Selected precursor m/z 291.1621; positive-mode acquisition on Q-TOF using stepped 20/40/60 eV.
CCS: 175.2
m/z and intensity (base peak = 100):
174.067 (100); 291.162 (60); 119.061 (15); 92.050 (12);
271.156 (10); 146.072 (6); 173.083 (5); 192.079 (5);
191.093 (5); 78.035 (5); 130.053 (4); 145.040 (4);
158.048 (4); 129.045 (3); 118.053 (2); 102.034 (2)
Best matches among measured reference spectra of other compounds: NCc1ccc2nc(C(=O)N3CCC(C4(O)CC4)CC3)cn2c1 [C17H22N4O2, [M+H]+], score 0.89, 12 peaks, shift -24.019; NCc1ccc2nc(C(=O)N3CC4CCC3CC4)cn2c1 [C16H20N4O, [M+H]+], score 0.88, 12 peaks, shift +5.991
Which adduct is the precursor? [M+H]+
What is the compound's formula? C15H19FN4O
Formula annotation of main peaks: 174.067 C9H8N3O+; 119.061 C7H7N2+; 92.050 C6H6N+
Can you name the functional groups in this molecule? amide; primary amine; pyridine; imidazole
In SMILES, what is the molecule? NCc1ccc2nc(C(=O)NC3CCCCC3F)cn2c1
